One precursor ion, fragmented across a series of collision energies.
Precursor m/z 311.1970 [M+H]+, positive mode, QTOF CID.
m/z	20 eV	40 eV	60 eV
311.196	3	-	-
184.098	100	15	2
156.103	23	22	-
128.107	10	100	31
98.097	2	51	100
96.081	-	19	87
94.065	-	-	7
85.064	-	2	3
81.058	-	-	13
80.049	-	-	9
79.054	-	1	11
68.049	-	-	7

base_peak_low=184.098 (C9H14NO3+); base_peak_high=98.097 (C6H12N+)
1. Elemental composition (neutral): C16H26N2O4
2. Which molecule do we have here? 3-methoxy-1-(2-{6-oxa-2-azaspiro[3.5]nonan-2-yl}-2-oxoethyl)azepan-2-one
3. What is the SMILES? COC1CCCCN(CC(=O)N2CC3(CCCOC3)C2)C1=O
